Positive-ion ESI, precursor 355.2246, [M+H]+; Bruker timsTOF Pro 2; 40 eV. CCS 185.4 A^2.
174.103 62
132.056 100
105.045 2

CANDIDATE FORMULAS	C19H26N6O (+1.5 ppm), C18H30F4O2 (-2.5 ppm), C18H36ClFOS (+3.9 ppm), C21H35ClS (+7.1 ppm); 35 CHNOPSFCl formulas within 10 ppm
FORMULA	C19H26N6O
PRECURSOR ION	C19H27N6O+
FRAGMENTS	174.103 C10H12N3+, 132.056 C7H6N3+
SMILES	CCn1ccnc1C1OCCC1NCc1cnc2c(cnn2C(C)C)c1
